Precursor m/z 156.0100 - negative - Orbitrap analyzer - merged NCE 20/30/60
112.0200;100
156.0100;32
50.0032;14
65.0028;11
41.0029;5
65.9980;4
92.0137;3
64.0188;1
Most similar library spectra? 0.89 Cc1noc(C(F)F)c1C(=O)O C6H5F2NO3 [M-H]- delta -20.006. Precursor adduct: [M-H]-. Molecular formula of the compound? C6H4FNO3. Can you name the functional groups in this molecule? carboxylic acid; pyridine; aryl fluoride. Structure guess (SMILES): O=C(O)c1c[nH]cc(F)c1=O.
